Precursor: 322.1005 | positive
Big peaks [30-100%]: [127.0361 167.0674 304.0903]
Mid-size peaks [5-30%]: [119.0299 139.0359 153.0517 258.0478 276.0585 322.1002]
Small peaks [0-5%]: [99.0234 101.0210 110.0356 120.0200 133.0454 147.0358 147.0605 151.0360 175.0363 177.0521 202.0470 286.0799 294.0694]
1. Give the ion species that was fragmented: [M+H]+
2. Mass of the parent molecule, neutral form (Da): 321.0925
3. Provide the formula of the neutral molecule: C15H13F2N3O3
4. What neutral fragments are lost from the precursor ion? H2O (water) to 304.0903
5. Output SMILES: O=C(O)c1cc(NC(=O)C2(c3c(F)cccc3F)CCC2)n[nH]1
6. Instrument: Bruker timsTOF Pro 2
7. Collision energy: 20/40/60 eV combined
8. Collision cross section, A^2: 172.1
